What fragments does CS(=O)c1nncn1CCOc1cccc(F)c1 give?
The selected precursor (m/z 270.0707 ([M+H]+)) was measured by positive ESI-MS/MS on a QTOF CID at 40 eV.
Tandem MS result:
big peaks, over 30% at m/z 91.0547 [C7H7+], 95.0295 [C6H4F+], 109.0453 [C7H6F+], 111.0609 [C7H8F+], 139.0560 [C8H8FO+].
mid-size peaks, 5 to 30% at m/z 75.0234 [C6H3+], 101.0389 [C8H5+], 116.9997, 119.0503, 121.0454 [C8H6F+], 125.0400 [C7H6FO+], 128.0283 [C4H6N3S+], 137.0400 [C8H6FO+], 138.0480, 255.0474 [C10H10FN3O2S+].
Ion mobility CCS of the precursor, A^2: 159.0
